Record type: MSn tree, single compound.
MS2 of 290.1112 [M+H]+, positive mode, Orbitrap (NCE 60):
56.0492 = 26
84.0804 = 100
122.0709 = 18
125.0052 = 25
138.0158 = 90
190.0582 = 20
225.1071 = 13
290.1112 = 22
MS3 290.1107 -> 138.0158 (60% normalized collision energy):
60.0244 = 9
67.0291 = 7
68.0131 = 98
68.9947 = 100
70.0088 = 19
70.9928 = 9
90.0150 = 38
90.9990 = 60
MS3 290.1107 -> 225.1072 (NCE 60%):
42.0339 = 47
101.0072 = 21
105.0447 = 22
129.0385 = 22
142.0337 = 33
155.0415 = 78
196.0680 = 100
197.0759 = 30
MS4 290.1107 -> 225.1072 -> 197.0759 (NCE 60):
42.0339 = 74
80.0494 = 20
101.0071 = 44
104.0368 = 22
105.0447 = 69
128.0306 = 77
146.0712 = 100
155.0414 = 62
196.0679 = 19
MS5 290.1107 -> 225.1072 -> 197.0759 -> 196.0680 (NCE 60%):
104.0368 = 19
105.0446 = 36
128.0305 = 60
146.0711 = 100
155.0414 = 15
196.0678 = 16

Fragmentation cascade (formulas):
C12H15F3N3O2+ -(CH2FO2)-> C11H13F2N3+ -(C2H4)-> C9H9F2N3+ -(H)-> C9H8F2N3+
{"formula": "C12H14F3N3O2", "smiles": "Cc1nc(N2CCCC(C(=O)O)C2)cc(C(F)(F)F)n1", "name": "(3R)-1-[2-methyl-6-(trifluoromethyl)pyrimidin-4-yl]piperidine-3-carboxylic acid"}
